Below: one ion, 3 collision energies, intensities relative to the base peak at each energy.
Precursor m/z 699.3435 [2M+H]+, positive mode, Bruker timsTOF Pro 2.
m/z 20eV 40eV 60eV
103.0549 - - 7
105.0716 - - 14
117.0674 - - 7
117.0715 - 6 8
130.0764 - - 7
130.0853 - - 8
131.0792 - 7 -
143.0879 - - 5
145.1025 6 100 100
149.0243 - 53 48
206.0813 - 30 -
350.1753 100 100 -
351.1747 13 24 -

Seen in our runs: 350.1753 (C22H24NO3+) tops the low-energy scan, 145.1025 (C11H13+) tops the high-energy scan.
{"fragments": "350.1753 C22H24NO3+; 206.0813 C11H12NO3+; 149.0243 C8H5O3+; 145.1025 C11H13+; 105.0716 C8H9+", "formula": "C22H23NO3", "smiles": "Cc1ccccc1C1CC(N(C(=O)c2ccc(C(=O)O)cc2)C2CC2)C1", "name": "4-{cyclopropyl[3-(2-methylphenyl)cyclobutyl]carbamoyl}benzoic acid"}
